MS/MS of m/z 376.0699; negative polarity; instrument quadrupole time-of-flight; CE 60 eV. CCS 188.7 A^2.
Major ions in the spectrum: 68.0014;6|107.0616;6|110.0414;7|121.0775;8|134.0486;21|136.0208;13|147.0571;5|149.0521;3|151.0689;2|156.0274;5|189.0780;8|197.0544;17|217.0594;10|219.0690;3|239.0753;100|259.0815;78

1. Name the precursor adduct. [M-H]-
2. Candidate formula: C13H14F3N5O3S
3. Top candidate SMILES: COC(=O)c1nsc(NC(=O)Cc2c(C)nn(CC(F)(F)F)c2C)n1
4. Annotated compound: methyl 5-{2-[3,5-dimethyl-1-(2,2,2-trifluoroethyl)-1H-pyrazol-4-yl]acetamido}-1,2,4-thiadiazole-3-carboxylate
